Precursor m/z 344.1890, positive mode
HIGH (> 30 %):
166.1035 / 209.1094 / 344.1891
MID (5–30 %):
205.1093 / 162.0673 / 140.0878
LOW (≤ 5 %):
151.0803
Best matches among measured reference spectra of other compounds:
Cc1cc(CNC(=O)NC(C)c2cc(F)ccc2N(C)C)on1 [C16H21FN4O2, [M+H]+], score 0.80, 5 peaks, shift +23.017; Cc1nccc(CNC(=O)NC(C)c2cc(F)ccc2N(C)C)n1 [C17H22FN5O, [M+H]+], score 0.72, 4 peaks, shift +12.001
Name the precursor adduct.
[M+H]+
Predicted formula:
C18H22FN5O
Peak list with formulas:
209.1094 C11H14FN2O+, 205.1093 C10H13N4O+, 166.1035 C10H13FN+, 162.0673 C8H8N3O+, 140.0878 C8H11FN+
Unsaturation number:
10
Suggested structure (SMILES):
CC(NC(=O)N1CCc2nccnc2C1)c1cc(F)ccc1N(C)C
Assigned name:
N-{1-[2-(dimethylamino)-5-fluorophenyl]ethyl}-5H,6H,7H,8H-pyrido[3,4-b]pyrazine-6-carboxamide
Which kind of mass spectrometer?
Bruker timsTOF Pro 2
CE:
20 eV
Collision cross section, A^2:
184.5
